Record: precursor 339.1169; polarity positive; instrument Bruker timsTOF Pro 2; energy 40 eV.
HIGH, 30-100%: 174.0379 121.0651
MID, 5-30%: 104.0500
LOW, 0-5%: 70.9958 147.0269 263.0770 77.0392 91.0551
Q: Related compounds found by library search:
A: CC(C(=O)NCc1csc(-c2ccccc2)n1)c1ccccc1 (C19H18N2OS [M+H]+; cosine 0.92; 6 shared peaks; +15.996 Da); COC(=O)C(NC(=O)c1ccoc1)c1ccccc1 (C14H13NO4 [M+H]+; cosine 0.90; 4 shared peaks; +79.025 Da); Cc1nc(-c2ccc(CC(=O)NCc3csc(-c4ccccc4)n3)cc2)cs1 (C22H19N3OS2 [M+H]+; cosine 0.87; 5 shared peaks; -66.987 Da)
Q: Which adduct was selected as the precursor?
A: [M+H]+
Q: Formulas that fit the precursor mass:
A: C14H21F3N2S2 (-0.6 ppm), C19H18N2O2S (+2.1 ppm), C8H20F2N4O6S (+7.3 ppm); 80 CHNOPSFCl formulas within 10 ppm
Q: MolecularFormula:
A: C19H18N2O2S
Q: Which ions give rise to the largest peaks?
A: 174.0379 C10H8NS+, 121.0651 C8H9O+, 104.0500 C7H6N+
Q: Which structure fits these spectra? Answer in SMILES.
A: COc1ccc(CC(=O)NCc2csc(-c3ccccc3)n2)cc1
